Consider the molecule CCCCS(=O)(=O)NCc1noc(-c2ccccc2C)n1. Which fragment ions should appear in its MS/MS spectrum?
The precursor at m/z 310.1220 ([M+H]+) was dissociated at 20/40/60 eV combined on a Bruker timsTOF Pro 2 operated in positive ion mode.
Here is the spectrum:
over 30%: 91.0551; 119.0498; 150.0587; 310.1221 | 5 to 30%: 189.0901; 190.0977; 236.0493
